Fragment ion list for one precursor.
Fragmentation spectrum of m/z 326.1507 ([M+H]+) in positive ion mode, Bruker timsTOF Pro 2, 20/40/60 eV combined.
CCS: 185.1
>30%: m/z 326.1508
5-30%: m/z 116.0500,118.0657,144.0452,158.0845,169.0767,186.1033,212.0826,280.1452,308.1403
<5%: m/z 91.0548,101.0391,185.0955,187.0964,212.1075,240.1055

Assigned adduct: [M+H]+. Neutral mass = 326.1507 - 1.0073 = 325.1434 Da.
39 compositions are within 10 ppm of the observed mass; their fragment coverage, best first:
C18H19N3O3 +2.4 ppm, 97%
C11H16FN9O2 +7.1 ppm, 94%
C12H20N7O2P +5.6 ppm, 86%
On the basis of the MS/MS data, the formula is C18H19N3O3 (+2.4 ppm; 11 rings and double bonds).
Main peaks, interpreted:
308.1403 C18H18N3O2+, loss of water (H2O)
280.1452 C17H18N3O+, loss of formic acid (or H2O + CO) (CH2O2)
212.0826 C12H10N3O+, loss of C6H10O2
186.1033 C11H12N3+, loss of C7H8O3
169.0767 C11H9N2+, loss of C7H11NO3
144.0452 C9H6NO+, loss of C9H14N2O2
118.0657 C8H8N+, loss of C10H12N2O3
116.0500 C8H6N+, loss of C10H14N2O3
Which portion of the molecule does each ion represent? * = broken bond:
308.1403 *C(=O)C1CCC(C(=O)Nc2cccc(-c3ccnc(C)n3)c2)C1
280.1452 *C1CCC(C(=O)Nc2cccc(-c3ccnc(C)n3)c2)C1
212.0826 *C(=O)Nc1cccc(-c2ccnc(C)n2)c1
186.1033 *Nc1cccc(-c2ccnc(C)n2)c1
Match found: C18H19N3O3 / Cc1nccc(-c2cccc(NC(=O)C3CCC(C(=O)O)C3)c2)n1
Be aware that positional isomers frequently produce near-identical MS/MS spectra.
